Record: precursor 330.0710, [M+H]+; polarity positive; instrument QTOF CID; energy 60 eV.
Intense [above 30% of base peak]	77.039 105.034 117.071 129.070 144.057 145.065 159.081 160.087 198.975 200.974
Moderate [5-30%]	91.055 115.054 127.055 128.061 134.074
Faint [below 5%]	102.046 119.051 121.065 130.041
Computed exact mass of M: 329.0627
Which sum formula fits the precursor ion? C14H21BrNO3+
Which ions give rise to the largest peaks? 198.975 C8H8BrO+, 145.065 C10H9O+, 117.071 C9H9+, 105.034 C7H5O+, 77.039 C6H5+
Assign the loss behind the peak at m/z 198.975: C6H13NO2
What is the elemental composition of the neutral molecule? C14H20BrNO3
Please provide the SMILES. CCC(=O)NCC(CO)Cc1ccc(OC)c(Br)c1
